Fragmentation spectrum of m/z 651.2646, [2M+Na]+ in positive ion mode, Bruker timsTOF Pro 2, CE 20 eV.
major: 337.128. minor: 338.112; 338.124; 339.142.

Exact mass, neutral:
314.1379
Molecular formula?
C16H18N4O3
Top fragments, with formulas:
337.128 C16H18N4NaO3+
